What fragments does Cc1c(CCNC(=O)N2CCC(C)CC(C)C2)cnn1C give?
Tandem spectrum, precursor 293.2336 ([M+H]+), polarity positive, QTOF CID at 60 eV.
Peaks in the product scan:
69.070 (265, C5H9+), 80.050 (151, C5H6N+), 82.066 (321, C5H8N+), 84.081 (142, C5H10N+), 98.060 (199, C5H8NO+), 98.097 (182, C6H12N+), 112.113 (162, C7H14N+), 123.093 (999, C7H11N2+)
CCS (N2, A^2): 172.6
